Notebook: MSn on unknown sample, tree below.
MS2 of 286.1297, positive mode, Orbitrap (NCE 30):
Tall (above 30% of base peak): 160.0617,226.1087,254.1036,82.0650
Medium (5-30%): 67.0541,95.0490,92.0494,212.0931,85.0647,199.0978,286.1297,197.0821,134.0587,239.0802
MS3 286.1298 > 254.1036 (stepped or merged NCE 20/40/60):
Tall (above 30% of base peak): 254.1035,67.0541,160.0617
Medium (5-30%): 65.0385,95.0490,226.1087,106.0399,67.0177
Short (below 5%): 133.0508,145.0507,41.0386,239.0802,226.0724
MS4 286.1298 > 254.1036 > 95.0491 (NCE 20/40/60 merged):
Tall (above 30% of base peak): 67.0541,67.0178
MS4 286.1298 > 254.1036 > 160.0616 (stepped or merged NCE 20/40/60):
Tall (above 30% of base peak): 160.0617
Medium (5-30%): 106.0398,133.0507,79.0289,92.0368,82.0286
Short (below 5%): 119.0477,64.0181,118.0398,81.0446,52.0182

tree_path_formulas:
C14H16N5O2+ -(CH4O)-> C13H12N5O+ -(C6H6O)-> C7H6N5+
{"adduct": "[M+H]+", "formula": "C14H15N5O2", "smiles": "COCC1(Cc2nc(-c3cccn4ncnc34)no2)CC1"}
